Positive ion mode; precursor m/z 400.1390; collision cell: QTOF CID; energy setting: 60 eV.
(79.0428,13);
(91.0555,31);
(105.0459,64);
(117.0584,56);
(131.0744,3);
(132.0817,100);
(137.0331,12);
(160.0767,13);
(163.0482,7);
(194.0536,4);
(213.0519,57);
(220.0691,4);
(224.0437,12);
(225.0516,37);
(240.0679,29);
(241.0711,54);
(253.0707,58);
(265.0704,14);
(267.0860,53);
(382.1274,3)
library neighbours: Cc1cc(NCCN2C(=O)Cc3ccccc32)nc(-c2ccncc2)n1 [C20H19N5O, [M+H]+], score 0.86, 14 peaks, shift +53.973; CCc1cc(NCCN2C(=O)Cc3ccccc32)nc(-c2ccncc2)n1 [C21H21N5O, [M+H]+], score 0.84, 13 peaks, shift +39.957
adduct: [M+H]+
neutral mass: 399.1307
candidate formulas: C19H21ClF3N3O (-2.0 ppm), C20H16F3N5O (+2.6 ppm), C21H22ClN3O3 (-8.1 ppm), C20H14FN9 (-9.8 ppm); 135 CHNOPSFCl formulas within 10 ppm
formula: C20H16F3N5O
smiles: O=C1Cc2ccccc2N1CCNc1cc(C(F)(F)F)nc(-c2ccncc2)n1
